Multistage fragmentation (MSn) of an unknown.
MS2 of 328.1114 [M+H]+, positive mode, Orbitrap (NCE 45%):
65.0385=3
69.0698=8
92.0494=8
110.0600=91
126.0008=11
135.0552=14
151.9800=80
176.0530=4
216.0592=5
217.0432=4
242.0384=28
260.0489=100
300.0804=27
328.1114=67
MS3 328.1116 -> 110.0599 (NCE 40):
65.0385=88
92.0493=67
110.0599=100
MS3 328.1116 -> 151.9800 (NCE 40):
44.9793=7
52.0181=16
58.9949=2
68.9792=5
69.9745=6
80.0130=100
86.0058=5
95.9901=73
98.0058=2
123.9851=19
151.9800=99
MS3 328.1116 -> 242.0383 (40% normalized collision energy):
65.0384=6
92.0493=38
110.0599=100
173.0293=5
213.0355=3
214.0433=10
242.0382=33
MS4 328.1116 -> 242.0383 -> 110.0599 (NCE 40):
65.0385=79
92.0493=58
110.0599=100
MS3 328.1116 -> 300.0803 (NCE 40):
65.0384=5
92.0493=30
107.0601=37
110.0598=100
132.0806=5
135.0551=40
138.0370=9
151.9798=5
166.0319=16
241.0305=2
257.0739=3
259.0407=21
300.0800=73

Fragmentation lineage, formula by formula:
C17H18N3O2S+ -(C11H16N2)-> C6H2NO2S+
C17H18N3O2S+ -(C5H10O)-> C12H8N3OS+
C17H18N3O2S+ -(C2H4)-> C15H14N3O2S+
1. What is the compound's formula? C17H17N3O2S
2. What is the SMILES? O=c1c2sccc2n(CC2CCC2)c(=O)n1Cc1ccccn1
